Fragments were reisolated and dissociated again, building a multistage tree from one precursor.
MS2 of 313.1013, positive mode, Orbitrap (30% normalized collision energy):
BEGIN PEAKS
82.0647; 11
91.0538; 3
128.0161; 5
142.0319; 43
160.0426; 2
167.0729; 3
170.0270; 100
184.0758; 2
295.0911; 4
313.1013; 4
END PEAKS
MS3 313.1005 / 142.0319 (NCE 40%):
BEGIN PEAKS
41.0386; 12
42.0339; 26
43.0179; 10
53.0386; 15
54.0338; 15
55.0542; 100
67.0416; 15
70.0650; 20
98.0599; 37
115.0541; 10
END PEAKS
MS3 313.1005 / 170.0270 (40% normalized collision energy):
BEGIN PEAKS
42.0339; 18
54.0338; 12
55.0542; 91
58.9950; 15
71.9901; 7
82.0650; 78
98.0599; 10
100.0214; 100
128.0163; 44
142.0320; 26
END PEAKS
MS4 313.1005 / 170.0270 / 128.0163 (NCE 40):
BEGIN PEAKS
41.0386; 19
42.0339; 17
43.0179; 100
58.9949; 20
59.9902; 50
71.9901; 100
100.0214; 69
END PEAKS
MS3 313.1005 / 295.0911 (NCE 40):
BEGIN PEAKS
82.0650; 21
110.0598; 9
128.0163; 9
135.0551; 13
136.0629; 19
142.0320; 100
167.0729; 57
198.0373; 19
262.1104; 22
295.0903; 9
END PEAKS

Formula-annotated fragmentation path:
C17H17N2O2S+, minus C11H9NO gives C6H8NOS+
C17H17N2O2S+, minus C10H9N gives C7H8NO2S+, minus C2H2O gives C5H6NOS+
C17H17N2O2S+, minus H2O gives C17H15N2OS+
1. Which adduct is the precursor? [M+H]+
2. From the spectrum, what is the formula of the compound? C17H16N2O2S
3. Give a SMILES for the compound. c12ccccc1c(NC(=O)CSc1nc(C)c(C)o1)ccc2
